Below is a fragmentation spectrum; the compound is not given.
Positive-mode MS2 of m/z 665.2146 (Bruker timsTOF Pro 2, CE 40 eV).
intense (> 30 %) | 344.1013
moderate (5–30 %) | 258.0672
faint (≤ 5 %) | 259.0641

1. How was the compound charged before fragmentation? [2M+Na]+
2. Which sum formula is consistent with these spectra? C15H16FN3O4
3. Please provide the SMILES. COc1ccc(C(=O)Nc2cnn(C(C)(C)C(=O)O)c2)cc1F
